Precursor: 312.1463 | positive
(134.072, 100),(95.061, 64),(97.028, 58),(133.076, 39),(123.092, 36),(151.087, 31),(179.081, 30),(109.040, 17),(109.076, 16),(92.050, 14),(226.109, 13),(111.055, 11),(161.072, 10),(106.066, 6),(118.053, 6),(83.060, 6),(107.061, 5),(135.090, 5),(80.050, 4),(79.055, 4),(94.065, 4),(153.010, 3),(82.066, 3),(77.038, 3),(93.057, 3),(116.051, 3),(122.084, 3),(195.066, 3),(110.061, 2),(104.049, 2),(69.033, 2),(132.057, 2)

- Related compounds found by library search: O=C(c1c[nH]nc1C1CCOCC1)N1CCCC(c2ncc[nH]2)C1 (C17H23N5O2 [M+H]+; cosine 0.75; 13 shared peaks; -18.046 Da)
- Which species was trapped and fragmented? [M+H]+
- What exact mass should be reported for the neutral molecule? 311.1382
- Which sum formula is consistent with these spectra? C16H17N5O2
- Precursor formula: C16H18N5O2+
- Determine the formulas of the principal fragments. 134.072 C7H8N3+, 133.076 C8H9N2+, 123.092 C7H11N2+, 97.028 C5H5O2+, 95.061 C5H7N2+
- What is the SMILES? Cn1cc(C2OCCC2C(=O)Nc2n[nH]c3ccccc23)cn1
- Which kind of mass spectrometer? Bruker timsTOF Pro 2
- Collision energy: 40 eV
- Collision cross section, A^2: 179.1
